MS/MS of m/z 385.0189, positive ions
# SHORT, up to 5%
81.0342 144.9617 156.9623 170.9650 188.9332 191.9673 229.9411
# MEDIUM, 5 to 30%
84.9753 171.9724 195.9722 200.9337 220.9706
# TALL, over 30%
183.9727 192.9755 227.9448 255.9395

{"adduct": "[M+H]+", "neutral_mass": "384.0102", "formula": "C16H14Cl2N2O3S", "fragments": "255.9395 C10H4Cl2NOS+; 227.9448 C9H4Cl2NS+; 192.9755 C9H4ClNS+", "smiles": "COC(=O)C1CC(NC(=O)c2csc(-c3c(Cl)cccc3Cl)n2)C1", "name": "methyl (1r,3r)-3-[2-(2,6-dichlorophenyl)-1,3-thiazole-4-amido]cyclobutane-1-carboxylate", "instrument": "Bruker timsTOF Pro 2", "collision_energy": "60 eV"}
